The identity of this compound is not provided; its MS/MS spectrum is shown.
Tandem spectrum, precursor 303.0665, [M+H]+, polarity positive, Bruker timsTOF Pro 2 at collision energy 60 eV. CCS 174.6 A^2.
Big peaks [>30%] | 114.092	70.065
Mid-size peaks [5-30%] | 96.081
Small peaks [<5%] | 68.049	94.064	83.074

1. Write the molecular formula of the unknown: C13H16Cl2N2O2
2. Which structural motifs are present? amide, alcohol, tertiary amine, benzene ring, pyrrolidine, aryl chloride
3. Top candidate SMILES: O=C(Nc1cc(Cl)cc(Cl)c1)C1CCCN1CCO
4. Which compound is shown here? N-(3,5-dichlorophenyl)-1-(2-hydroxyethyl)pyrrolidine-2-carboxamide
